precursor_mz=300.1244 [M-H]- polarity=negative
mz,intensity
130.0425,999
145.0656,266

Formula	C17H19NO4
Smiles	CCc1ccc2occ(C(=O)N3CCCC(C(=O)O)C3)c2c1
Instrument	Bruker timsTOF Pro 2
Collision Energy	60 eV
Ccs	177.9
